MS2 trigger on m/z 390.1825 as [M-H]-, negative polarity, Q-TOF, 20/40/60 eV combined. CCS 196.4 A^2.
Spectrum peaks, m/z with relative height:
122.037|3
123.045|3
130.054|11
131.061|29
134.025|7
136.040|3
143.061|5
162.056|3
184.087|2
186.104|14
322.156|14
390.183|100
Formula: C23H25N3O3
Smiles: COc1cc(CN2CCCC2c2nc3ccccc3[nH]2)ccc1OC(=O)C1CC1
